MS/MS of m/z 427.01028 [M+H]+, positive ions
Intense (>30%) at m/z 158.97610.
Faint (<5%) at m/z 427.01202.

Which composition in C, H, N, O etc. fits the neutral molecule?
C18H16Cl2N2O2S2
Predicted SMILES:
O=S1(=O)CC2N=C(SCc3c(Cl)cccc3Cl)N(c3ccccc3)C2C1
MS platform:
Orbitrap ID-X
Which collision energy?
NCE 45
